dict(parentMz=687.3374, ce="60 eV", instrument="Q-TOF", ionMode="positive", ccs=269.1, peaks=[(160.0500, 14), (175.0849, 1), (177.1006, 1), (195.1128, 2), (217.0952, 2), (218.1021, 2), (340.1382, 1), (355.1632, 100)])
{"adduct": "[2M+Na]+", "formula": "C18H24N2O4", "fragments": "355.1632 C18H24N2NaO4+", "smiles": "COc1cc(C)ccc1OCC(=O)N1CCCC2C(=O)N(C)CC21"}
